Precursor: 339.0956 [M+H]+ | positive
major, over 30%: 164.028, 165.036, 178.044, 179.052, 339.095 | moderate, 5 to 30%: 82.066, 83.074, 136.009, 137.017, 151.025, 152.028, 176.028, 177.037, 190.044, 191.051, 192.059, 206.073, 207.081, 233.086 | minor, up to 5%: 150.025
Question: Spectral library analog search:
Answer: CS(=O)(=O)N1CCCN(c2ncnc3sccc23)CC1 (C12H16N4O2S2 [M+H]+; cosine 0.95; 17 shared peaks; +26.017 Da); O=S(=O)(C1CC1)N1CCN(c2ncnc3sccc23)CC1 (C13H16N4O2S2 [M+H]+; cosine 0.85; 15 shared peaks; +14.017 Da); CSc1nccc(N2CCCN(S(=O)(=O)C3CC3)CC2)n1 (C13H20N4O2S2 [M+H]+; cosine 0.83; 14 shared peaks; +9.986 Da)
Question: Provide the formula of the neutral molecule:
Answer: C14H18N4O2S2
Question: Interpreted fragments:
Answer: 206.073 C10H12N3S+, 192.059 C9H10N3S+, 178.044 C8H8N3S+, 164.028 C7H6N3S+, 152.028 C6H6N3S+
Question: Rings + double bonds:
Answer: 8
Question: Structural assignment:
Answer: S(=O)(=O)(C1CC1)N1CCCN(c2ncnc3sccc23)CC1
Question: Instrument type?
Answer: Bruker timsTOF Pro 2
Question: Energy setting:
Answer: 40 eV
Question: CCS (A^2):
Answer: 169.4
